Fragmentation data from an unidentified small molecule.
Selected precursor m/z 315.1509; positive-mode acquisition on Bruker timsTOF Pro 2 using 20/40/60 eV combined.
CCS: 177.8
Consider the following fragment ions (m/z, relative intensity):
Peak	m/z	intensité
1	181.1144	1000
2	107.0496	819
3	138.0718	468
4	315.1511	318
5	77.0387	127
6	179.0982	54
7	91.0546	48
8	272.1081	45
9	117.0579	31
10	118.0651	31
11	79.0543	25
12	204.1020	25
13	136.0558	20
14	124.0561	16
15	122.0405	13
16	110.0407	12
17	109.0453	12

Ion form [M+H]+; neutral M computed as 315.1509 - 1.0073 = 314.1436.
Formula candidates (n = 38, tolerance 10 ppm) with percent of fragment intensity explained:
C18H19FN2O2 +1.8 ppm, 100%
C15H20F2N2O3 -1.8 ppm, 100%
C13H20ClFN6 +4.5 ppm, 100%
C11H16F2N8O +6.7 ppm, 100%
C13H22N4O3S +7.5 ppm, 100%
Coverage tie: C18H19FN2O2 and C15H20F2N2O3. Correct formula C18H19FN2O2, mass error +1.8 ppm, RDBE 10.
Key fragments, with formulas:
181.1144 C10H14FN2+, loss of C8H6O2
179.0982 C10H12FN2+, loss of C8H8O2
138.0718 C8H9FN+, loss of C10H11NO2
107.0496 C7H7O+, loss of C11H13FN2O; hydroxybenzyl
77.0387 C6H5+, loss of C12H15FN2O2; phenyl
All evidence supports C18H19FN2O2 with the connectivity O=C(Cc1ccc(O)cc1)N1CCN(c2ccccc2F)CC1.
